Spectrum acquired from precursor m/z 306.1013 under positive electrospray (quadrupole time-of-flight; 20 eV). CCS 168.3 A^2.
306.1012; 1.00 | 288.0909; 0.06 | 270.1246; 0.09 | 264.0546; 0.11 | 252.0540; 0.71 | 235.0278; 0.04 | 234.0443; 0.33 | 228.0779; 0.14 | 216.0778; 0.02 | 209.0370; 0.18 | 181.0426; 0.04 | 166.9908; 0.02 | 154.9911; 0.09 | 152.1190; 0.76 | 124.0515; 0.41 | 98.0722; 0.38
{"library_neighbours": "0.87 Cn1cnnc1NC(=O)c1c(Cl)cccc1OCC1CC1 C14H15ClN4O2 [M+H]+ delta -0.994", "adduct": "[M+H]+", "candidate_formulas": "C15H16ClN3O2 (+3.0 ppm), C13H12F5N3 (-3.7 ppm), C7H21Cl2N7S (-5.2 ppm), C10H17Cl2N7 (+5.8 ppm), C11H20N3O3PS (-7.5 ppm); 48 CHNOPSFCl formulas within 10 ppm", "formula": "C15H16ClN3O2", "fragments": "288.0909 C15H15ClN3O+, 270.1246 C15H16N3O2+, 264.0546 C12H11ClN3O2+, 252.0540 C11H11ClN3O2+, 234.0443 C11H9ClN3O+, 209.0370 C11H10ClO2+, 154.9911 C7H4ClO2+, 98.0722 C4H8N3+", "neutral_losses": "H2O (water) to 288.0909; ClH (hydrogen chloride) to 270.1246", "smiles": "Cn1ccnc1NC(=O)c1c(Cl)cccc1OCC1CC1"}
